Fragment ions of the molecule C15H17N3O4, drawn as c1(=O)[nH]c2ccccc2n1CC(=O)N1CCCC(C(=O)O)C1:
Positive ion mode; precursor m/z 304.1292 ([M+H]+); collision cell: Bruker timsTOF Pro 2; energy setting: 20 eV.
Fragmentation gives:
strong (>30%): 130.087 147.056 304.129 175.051
medium (5-30%): 286.119 112.076
weak (<5%): 119.061
CCS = 166.5
